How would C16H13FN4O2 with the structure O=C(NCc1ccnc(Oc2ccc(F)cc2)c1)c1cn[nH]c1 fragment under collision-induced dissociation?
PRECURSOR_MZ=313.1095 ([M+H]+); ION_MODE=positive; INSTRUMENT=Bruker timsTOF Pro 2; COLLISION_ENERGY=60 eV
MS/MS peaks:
78.035:115 80.050:89 91.042:35 95.024:999 105.045:43 107.061:61 127.055:37 146.054:32 147.060:31 154.066:34 172.055:22 174.072:104 190.067:120 201.059:26 202.066:31 203.074:45 217.077:25
CCS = 173.3
